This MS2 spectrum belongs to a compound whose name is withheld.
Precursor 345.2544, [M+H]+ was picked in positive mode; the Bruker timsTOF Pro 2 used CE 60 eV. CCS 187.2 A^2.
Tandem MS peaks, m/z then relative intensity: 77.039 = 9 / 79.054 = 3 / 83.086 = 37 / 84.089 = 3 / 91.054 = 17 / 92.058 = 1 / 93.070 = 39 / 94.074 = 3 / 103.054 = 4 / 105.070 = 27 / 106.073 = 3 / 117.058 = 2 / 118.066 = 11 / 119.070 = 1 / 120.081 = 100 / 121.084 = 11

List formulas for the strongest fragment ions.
120.081 C8H10N+, 93.070 C7H9+, 83.086 C6H11+
Do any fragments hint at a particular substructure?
91.054 = benzyl/tropylium, 77.039 = phenyl
Neutral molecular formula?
C21H32N2O2
How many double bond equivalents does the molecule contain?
7
Which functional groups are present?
amide; tertiary amine; benzene ring; morpholine
Give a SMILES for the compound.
CC1CN(Cc2ccccc2CNC(=O)C2CCCCC2)CC(C)O1
